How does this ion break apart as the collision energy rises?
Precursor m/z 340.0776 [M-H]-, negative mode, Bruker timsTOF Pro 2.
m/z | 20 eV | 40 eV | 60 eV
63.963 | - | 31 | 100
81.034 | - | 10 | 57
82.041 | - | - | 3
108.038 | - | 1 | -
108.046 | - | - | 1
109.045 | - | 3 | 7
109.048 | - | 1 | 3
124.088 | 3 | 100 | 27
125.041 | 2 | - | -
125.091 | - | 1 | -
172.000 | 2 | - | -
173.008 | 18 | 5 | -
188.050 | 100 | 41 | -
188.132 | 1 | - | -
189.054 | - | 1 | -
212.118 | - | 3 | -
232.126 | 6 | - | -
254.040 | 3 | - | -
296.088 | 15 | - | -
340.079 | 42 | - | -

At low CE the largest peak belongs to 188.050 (C6H10N3O2S-); by high CE, 63.963 (O2S-) is largest.
Which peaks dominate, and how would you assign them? 296.088 C13H15FN3O2S-, 188.050 C6H10N3O2S-, 173.008 C7H6FO2S-, 124.088 C6H10N3-, 63.963 O2S-. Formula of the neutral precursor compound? C14H16FN3O4S. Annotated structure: CCCn1cc(NS(=O)(=O)c2cc(C(=O)O)cc(F)c2C)cn1.
